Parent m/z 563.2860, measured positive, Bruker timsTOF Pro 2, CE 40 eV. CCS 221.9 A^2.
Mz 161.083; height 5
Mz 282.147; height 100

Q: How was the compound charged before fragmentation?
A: [2M+H]+
Q: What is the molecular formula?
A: C14H15N7
Q: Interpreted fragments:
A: 282.147 C14H16N7+, 161.083 C8H9N4+
Q: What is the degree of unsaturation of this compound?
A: 11
Q: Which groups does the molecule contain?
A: nitrile; pyrimidine
Q: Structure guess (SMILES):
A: Cc1cc(C#N)nc(N2CCn3c(nnc3C3CC3)C2)n1
